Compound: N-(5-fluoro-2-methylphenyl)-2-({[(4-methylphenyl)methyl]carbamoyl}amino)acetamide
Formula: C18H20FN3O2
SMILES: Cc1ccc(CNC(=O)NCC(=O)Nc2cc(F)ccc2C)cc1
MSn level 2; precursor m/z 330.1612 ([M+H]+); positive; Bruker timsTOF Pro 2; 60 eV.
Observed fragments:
77.038	97	C6H5+
77.042	39
79.051	37
79.054	271	C6H7+
91.054	67	C7H7+
103.052	41	C3H7N2O2+
103.055	93
105.070	657	C8H9+
109.044	208	C7H6F+
111.045	92
111.048	372	C6H6FN+
124.058	72	C7H7FN+
126.071	999	C7H9FN+
135.048	37	C8H6FN+
136.053	25
138.068	110
138.073	765	C8H9FN+
140.055	21
152.060	39
178.064	38
CCS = 249.6
